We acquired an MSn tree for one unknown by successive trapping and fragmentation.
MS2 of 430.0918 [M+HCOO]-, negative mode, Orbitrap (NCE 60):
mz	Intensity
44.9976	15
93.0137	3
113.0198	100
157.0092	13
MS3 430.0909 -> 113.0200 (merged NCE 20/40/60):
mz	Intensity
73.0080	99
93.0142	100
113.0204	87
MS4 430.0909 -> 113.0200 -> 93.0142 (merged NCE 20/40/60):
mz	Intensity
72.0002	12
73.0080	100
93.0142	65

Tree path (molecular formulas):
C19H16F4NO6- -(C13H13F2NO6)-> C6H3F2- -(FH)-> C6H2F-
Question: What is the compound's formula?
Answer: C18H15F4NO4
Question: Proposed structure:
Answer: C(CNC(=O)c1ccc(F)c(F)c1)OCCOC(=O)c1ccc(F)c(F)c1
